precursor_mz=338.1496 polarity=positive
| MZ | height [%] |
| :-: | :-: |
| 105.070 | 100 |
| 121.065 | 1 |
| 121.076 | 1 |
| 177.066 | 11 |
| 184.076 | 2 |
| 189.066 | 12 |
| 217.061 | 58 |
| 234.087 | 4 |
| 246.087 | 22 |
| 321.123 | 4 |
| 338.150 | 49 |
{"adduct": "[M+H]+", "formula": "C19H19N3O3", "fragments": "321.123 C19H17N2O3+, 246.087 C12H12N3O3+, 234.087 C11H12N3O3+, 217.061 C11H9N2O3+, 189.066 C10H9N2O2+, 177.066 C9H9N2O2+, 105.070 C8H9+", "smiles": "Cc1ccc(CNC(=O)COc2cc(=O)n3cccc(C)c3n2)cc1", "instrument": "Orbitrap ID-X", "collision_energy": "20% (normalized)"}
